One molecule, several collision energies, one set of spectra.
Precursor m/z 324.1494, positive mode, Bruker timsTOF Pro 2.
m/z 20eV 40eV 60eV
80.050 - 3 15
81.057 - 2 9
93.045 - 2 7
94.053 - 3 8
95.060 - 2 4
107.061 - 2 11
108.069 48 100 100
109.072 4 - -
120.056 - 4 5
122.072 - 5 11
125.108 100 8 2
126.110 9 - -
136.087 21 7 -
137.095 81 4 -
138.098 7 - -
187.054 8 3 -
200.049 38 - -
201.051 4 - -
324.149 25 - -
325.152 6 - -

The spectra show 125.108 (C7H13N2+) as the strongest signal at low energy, with 108.069 (C6H8N2+) taking its place at high energy.
Adduct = [M+H]+
Fragments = 200.049 C7H10N3O2S+, 136.087 C7H10N3+, 125.108 C7H13N2+, 122.072 C6H8N3+, 108.069 C6H8N2+, 107.061 C6H7N2+, 80.050 C5H6N+
Formula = C14H21N5O2S
Smiles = CCn1nc(C)c(S(=O)(=O)Nc2cccnc2N(C)C)c1C
